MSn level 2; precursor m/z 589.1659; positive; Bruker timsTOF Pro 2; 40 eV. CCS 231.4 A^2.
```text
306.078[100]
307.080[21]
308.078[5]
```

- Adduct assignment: [2M+Na]+
- Determine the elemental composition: C13H17NO4S
- Ion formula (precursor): C26H34N2NaO8S2+
